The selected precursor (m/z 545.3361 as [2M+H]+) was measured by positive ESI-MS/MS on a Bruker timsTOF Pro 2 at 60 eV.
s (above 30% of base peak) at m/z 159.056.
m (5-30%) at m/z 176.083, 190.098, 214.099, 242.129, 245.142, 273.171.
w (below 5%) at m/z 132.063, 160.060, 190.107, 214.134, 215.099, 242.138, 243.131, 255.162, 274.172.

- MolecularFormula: C15H20N4O
- What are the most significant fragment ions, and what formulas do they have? 273.171 C15H21N4O+; 255.162 C15H19N4+; 245.142 C13H17N4O+; 242.129 C14H16N3O+; 214.099 C12H12N3O+; 190.098 C10H12N3O+; 176.083 C9H10N3O+; 159.056 C9H7N2O+
- Sum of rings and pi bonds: 8
- SMILES: Cc1cn2ccc(C(=O)N(C)C3(CN)CCC3)cc2n1
- Known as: N-[1-(aminomethyl)cyclobutyl]-N,2-dimethylimidazo[1,2-a]pyridine-7-carboxamide
